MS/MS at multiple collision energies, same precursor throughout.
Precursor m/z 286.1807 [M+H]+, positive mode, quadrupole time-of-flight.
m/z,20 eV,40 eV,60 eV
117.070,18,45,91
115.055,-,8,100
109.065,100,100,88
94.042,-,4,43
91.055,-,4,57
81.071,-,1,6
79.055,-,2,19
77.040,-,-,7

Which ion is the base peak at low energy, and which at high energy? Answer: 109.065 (C7H9O+) and 115.055 (C9H7+), respectively.
Formula: C18H23NO2
Smiles: CCc1ccc(CN(CCO)C2CCc3ccccc32)o1
